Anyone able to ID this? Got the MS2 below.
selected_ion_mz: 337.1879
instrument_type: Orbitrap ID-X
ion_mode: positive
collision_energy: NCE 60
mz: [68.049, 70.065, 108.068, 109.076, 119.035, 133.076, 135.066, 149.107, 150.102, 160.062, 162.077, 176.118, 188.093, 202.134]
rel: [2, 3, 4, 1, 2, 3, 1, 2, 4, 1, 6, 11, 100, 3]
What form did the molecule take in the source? [M+H]+. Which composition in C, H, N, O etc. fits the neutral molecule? C17H20N8. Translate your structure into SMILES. Cc1cc(N2CCN(c3ncnc4[nH]ncc34)CC2)nc(C2CC2)n1.
